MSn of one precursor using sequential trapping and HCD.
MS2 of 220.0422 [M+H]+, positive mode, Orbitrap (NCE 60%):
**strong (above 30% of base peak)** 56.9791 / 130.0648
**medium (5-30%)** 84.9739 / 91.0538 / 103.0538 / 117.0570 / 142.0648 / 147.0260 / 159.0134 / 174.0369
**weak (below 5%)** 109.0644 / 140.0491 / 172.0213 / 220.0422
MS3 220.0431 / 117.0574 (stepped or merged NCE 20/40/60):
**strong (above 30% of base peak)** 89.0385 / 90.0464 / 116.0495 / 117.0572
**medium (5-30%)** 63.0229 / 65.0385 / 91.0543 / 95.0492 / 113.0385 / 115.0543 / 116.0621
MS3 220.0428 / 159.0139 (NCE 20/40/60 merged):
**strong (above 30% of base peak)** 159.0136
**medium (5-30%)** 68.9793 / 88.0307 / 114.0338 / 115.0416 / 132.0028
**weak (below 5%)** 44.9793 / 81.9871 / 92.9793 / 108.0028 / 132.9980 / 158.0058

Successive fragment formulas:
C11H10NO2S+, minus C2H5O2 gives C9H5NS+
Q: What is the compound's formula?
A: C11H9NO2S
Q: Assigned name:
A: 2-(4-methylphenyl)-1,3-thiazole-4-carboxylic Acid
Q: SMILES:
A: Cc1ccc(-c2nc(C(=O)O)cs2)cc1
